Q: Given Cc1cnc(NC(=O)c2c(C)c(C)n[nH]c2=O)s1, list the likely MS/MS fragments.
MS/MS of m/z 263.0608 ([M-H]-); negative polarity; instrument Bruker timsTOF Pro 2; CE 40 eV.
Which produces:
strong (>30%): 113.018 123.056
medium (5-30%): 97.993 112.010 123.060 149.036 191.060
weak (<5%): 79.020 174.066 191.055 191.057 214.048 230.082
Ion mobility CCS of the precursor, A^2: 157.6
